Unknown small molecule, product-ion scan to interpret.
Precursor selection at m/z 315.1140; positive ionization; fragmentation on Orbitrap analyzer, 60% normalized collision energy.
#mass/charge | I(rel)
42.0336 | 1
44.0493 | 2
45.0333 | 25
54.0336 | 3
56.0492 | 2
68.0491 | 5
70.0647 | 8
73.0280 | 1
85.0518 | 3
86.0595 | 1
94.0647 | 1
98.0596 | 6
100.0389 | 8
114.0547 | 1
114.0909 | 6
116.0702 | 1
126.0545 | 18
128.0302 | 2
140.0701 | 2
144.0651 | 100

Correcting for [M+H]+, the parent compound comes out at 315.1140 - 1.0073 = 314.1067 Da.
Elemental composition C14H16F2N2O4 (-3.5 ppm, RDBE 7), picked from 28 formulas within 5 ppm.
Interpreting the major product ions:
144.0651 C6H10NO3+, loss of C8H7F2NO
126.0545 C6H8NO2+, loss of C8H9F2NO2
114.0909 C6H12NO+, loss of C8H5F2NO3
100.0389 C4H6NO2+, loss of C10H11F2NO2
98.0596 C5H8NO+, loss of C9H9F2NO3
70.0647 C4H8N+, loss of C10H9F2NO4
45.0333 C2H5O+, loss of C12H12F2N2O3
Substructure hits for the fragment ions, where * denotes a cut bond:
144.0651 *C(C(=O)O)N1CCOCC1
126.0545 *C(=O)C(*)N1CCOCC1
114.0909 *CC(*)N1CCOCC1
98.0596 *C(*)N1CCOCC1
Result: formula C14H16F2N2O4, SMILES O=C(CC(C(=O)O)N1CCOCC1)Nc1ccc(F)cc1F
